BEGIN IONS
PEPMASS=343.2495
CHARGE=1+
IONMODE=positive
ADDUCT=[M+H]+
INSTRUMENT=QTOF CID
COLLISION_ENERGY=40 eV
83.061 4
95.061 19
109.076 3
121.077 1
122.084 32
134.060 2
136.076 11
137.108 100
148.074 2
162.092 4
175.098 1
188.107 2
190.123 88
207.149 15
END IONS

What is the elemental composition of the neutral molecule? C20H30N4O
Putative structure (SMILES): COc1cccc(N2CCC(NCc3c[nH]nc3C(C)(C)C)CC2)c1
Which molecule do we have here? N-[(3-tert-butyl-1H-pyrazol-4-yl)methyl]-1-(3-methoxyphenyl)piperidin-4-amine
